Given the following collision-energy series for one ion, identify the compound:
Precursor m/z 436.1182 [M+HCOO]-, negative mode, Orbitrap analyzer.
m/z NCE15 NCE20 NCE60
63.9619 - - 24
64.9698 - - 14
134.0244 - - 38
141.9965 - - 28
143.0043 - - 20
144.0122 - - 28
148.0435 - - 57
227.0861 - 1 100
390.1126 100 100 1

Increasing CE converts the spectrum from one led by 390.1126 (C18H20N3O5S-) to one led by 227.0861 (C10H15N2O2S-).
1. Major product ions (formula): 390.1126 C18H20N3O5S-, 227.0861 C10H15N2O2S-, 148.0435 C5H10NO2S-, 144.0122 C5H6NO2S-, 143.0043 C5H5NO2S-, 141.9965 C5H4NO2S-, 134.0244 C7H4NO2-, 64.9698 HO2S-
2. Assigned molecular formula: C18H21N3O5S
3. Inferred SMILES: Cn1cc(S(=O)(=O)N2CCCCC2)cc1C(=O)Nc1ccc2c(c1)OCO2
